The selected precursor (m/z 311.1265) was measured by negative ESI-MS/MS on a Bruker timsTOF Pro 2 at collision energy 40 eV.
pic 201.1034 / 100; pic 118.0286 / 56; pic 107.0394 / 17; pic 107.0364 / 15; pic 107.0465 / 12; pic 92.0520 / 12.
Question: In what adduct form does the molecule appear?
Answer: [M-H]-
Question: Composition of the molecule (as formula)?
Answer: C15H16N6O2
Question: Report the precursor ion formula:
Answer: C15H15N6O2-
Question: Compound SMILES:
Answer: c1ccc2oc(C3CCN(C(=O)Cn4cnnn4)CC3)nc2c1
